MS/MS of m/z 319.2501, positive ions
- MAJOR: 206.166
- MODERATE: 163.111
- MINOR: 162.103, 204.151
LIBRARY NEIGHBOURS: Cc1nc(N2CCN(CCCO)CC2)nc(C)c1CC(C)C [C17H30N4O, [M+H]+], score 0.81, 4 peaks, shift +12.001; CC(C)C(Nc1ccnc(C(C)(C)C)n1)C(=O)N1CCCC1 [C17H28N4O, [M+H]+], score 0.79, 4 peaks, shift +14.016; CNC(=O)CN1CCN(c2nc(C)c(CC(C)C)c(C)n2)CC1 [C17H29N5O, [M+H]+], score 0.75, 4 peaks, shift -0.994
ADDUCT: [M+H]+
CANDIDATE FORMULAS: C18H30N4O (+2.7 ppm), C17H35ClN2O (-3.0 ppm), C15H34N4OS (-7.9 ppm); 8 CHNOPSFCl formulas within 10 ppm
FORMULA: C18H30N4O
SMILES: Cc1nc(NC(C)C(=O)N2CCCCC2)nc(C)c1CC(C)C
INSTRUMENT: Bruker timsTOF Pro 2
COLLISION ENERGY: 40 eV
CCS: 184.1
